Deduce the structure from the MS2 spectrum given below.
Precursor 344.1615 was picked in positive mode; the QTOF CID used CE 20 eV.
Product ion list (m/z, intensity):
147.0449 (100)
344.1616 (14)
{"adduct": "[M+H]+", "fragments": "147.0449 C9H7O2+", "formula": "C18H21N3O4", "rdbe": "10", "groups": "amide; benzene ring; pyrazole", "smiles": "CCn1cc(OC2COCC2NC(=O)c2ccc3c(c2)CCO3)cn1"}
